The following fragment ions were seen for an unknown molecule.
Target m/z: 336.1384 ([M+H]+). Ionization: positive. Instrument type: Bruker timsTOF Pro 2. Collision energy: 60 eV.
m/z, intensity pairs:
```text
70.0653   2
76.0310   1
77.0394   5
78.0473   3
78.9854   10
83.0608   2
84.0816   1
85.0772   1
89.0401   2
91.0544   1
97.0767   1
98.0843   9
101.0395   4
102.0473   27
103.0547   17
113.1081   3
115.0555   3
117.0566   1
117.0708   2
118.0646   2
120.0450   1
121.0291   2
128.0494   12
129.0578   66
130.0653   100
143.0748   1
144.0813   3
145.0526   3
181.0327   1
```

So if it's [M+H]+, the molecule itself is 336.1384 - 1.0073 = 335.1311 Da.
Neutral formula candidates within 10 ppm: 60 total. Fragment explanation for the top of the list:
C16H21N3O3S +2.3 ppm, 100%
C17H14FN7 +4.9 ppm, 96%
C14H18FN7S -5.1 ppm, 97%
Checked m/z 78.9854 again - fits CH3O2S+ under C16H21N3O3S, nothing fits under C14H18FN7S.
best_formula=C16H21N3O3S ppm_error=+2.3 rdbe=8
Observed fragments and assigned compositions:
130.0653 C9H8N+, loss of C7H14N2O3S
129.0578 C9H7N+, loss of C7H15N2O3S
128.0494 C9H6N+, loss of C7H16N2O3S
98.0843 C5H10N2+, loss of C11H12NO3S
78.9854 CH3O2S+, loss of C15H19N3O
Parts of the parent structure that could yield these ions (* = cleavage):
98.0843 *N1CCNC(C)C1
78.9854 *S(C)(=O)=O
The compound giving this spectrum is 1-{[2-(4-methanesulfonylphenyl)-1,3-oxazol-4-yl]methyl}-3-methylpiperazine, C16H21N3O3S, SMILES CC1CN(Cc2coc(-c3ccc(S(C)(=O)=O)cc3)n2)CCN1.
